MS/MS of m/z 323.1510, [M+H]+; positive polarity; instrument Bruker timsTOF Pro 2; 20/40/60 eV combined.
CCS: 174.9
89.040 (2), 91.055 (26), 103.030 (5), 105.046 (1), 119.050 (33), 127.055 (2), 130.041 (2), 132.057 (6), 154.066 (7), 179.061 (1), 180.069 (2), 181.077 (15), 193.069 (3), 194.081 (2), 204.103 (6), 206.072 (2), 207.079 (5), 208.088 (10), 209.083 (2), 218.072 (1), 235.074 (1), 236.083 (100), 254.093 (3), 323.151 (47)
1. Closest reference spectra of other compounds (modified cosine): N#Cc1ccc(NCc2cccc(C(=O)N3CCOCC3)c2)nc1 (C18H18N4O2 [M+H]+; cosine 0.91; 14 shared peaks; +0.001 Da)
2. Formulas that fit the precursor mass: C18H18N4O2 (+2.3 ppm), C15H22ClF3N2 (+4.2 ppm), C10H22N6O4S (+4.3 ppm), C10H23ClN8S (-5.5 ppm); 39 CHNOPSFCl formulas within 10 ppm
3. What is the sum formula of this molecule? C18H18N4O2
4. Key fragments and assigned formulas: 236.083 C14H10N3O+, 119.050 C8H7O+, 91.055 C7H7+
5. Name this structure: 2-({[3-(morpholine-4-carbonyl)phenyl]methyl}amino)pyridine-3-carbonitrile
6. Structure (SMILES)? N#Cc1cccnc1NCc1cccc(C(=O)N2CCOCC2)c1
